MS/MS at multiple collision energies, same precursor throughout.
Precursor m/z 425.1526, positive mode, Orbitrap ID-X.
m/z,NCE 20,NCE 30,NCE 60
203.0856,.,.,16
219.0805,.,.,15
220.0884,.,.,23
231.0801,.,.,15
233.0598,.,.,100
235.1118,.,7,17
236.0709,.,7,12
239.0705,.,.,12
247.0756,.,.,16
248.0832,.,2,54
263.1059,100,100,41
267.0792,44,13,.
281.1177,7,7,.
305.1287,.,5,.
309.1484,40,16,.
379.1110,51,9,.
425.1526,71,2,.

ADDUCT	[M+H]+
FRAGMENTS	379.1110 C21H19N2O3S+, 309.1484 C20H21O3+, 267.0792 C12H15N2O3S+, 248.0832 C17H12O2+, 247.0756 C17H11O2+, 236.0709 C15H10NO2+, 235.1118 C17H15O+, 220.0884 C16H12O+
FORMULA	C23H24N2O4S
SMILES	CCCC1=C(C(=O)OCC)C(c2c(OC)ccc3ccccc23)N2C(=O)CSC2=N1
NAME	ETHYL 5-(2-METHOXYNAPHTHALEN-1-YL)-3-OXO-7-PROPYL-2H,3H,5H-[1,3]THIAZOLO[3,2-A]PYRIMIDINE-6-CARBOXYLATE
